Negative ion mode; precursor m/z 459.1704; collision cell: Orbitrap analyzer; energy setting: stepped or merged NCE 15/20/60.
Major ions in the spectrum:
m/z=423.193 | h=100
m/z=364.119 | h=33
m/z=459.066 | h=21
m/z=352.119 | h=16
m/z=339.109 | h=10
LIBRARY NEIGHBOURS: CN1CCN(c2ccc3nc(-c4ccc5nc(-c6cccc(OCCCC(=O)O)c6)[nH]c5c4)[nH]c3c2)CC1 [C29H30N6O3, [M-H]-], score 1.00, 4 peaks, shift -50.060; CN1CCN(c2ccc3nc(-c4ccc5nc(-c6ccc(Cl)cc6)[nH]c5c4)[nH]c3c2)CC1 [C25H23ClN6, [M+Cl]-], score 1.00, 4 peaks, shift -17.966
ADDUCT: [M+Cl]-
CANDIDATE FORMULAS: C21H29FN2O6 (+0.1 ppm), C25H24N6O (-0.4 ppm), C27H27F3O (-0.9 ppm); 65 CHNOPSFCl formulas within 5 ppm
FORMULA: C25H24N6O
FRAGMENTS: 423.193 C25H23N6O-, 364.119 C22H14N5O-, 352.119 C21H14N5O-
SMILES: CN1CCN(c2ccc3nc(-c4ccc5nc(-c6cccc(O)c6)[nH]c5c4)[nH]c3c2)CC1
NAME: meta-Hoechst
